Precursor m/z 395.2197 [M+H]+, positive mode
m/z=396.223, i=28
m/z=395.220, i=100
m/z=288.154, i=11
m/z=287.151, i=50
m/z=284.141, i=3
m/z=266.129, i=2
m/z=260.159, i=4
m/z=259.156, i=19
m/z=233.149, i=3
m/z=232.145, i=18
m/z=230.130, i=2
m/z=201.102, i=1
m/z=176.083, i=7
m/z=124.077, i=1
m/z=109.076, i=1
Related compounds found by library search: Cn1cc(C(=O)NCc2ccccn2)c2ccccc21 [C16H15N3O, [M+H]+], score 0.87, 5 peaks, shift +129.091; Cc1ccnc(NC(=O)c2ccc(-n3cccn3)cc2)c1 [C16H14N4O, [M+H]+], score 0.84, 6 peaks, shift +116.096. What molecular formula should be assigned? C21H26N6O2. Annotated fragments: 287.151 C15H19N4O2+, 259.156 C14H19N4O+, 232.145 C13H18N3O+. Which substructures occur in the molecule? amide; tertiary amine; pyridine; piperidine; pyrazole. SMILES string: Cn1ncc(-c2cc(CN3CCC(C(=O)Nc4ccc(C)cn4)CC3)on2)c1C. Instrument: Bruker timsTOF Pro 2. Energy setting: 20 eV. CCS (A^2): 200.2.
